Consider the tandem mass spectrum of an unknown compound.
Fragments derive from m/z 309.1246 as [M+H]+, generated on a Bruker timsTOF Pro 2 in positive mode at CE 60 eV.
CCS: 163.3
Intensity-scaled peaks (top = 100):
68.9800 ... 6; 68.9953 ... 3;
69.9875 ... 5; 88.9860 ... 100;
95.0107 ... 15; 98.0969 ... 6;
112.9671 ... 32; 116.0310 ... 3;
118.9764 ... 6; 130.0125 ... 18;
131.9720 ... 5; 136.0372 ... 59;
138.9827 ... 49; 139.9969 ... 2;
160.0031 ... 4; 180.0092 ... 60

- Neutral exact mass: 308.1170
- Precursor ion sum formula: C13H20F3N2OS+
- Dominant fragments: 180.0092 C6H5F3NS+; 160.0031 C6H4F2NS+; 130.0125 C5H5FNS+; 98.0969 C6H12N+
- Peak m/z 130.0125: C5H5FNS+
- Which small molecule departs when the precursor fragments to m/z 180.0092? C7H15NO
- Formula: C13H19F3N2OS
- Hydrogen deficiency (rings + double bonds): 4
- functional_groups: alcohol; tertiary amine; piperidine; thiazole; trifluoromethyl
- SMILES: Cc1nc(C(F)(F)F)c(CN2CCCC(C)C2CO)s1
